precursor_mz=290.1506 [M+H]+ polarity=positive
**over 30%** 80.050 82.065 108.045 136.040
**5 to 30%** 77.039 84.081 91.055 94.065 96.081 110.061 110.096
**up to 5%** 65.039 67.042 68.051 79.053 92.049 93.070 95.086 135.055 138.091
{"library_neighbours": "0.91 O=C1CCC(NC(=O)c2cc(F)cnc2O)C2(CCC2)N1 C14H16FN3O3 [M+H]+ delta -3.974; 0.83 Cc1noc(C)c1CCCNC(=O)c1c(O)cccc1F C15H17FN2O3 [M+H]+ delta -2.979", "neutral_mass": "289.1426", "candidate_formulas": "C15H19N3O3 (+2.4 ppm), C12H23ClF3NO (+4.5 ppm), C9H20N7O2P (+5.9 ppm), C13H16FN7 (-6.2 ppm); 19 CHNOPSFCl formulas within 10 ppm", "formula": "C15H19N3O3", "fragments": "136.040 C7H6NO2+; 108.045 C6H6NO+; 82.065 C5H8N+; 80.050 C5H6N+; 77.039 C6H5+", "smiles": "C(=O)(NC1CCC(=O)NC12CCC2)c1ccc(C)[nH]c1=O", "instrument": "Bruker timsTOF Pro 2", "collision_energy": "60 eV", "ccs": "169.0"}
